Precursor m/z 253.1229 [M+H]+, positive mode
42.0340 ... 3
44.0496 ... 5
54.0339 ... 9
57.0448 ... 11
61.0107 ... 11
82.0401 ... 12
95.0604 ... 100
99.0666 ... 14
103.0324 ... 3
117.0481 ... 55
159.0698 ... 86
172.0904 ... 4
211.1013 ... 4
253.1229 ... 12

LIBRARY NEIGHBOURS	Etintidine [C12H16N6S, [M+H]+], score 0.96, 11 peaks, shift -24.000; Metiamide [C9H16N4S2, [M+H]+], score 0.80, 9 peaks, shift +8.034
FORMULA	C10H16N6S
PRECURSOR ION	C10H17N6S+
FRAGMENTS	159.0698 C5H11N4S+, 117.0481 C4H9N2S+, 99.0666 C3H7N4+, 95.0604 C5H7N2+, 82.0401 C3H4N3+
CLASS	Azoles / Imidazoles
GROUPS	nitrile; guanidine; thioether; imidazole
SMILES	CN=C(NC#N)NCCSCc1nc[nH]c1C
NAME	cimetidine
INSTRUMENT	Orbitrap ID-X
COLLISION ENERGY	stepped or merged NCE 20/30/60
